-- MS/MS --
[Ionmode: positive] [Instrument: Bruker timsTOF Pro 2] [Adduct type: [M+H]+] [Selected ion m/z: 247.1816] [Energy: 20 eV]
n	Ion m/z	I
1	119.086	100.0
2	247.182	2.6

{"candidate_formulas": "C12H23FN2O2 (-0.1 ppm), C13H27O2P (-2.2 ppm), C15H22N2O (+4.5 ppm), C12H26N2OS (-9.2 ppm); 5 CHNOPSFCl formulas within 10 ppm", "formula": "C15H22N2O", "precursor_ion": "C15H23N2O+", "fragments": "119.086 C9H11+", "groups": "lactam, secondary amine, benzene ring", "smiles": "Cc1ccc(CNC2CCCCNC2=O)c(C)c1"}
